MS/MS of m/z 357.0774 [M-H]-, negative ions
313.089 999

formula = C16H20Cl2N2O3
neutral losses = CO2 (carbon dioxide) to 313.089
smiles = CNC(=O)CC1CCN(C(C(=O)O)c2cc(Cl)cc(Cl)c2)CC1
instrument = Bruker timsTOF Pro 2
collision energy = 20/40/60 eV combined
ccs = 253.2
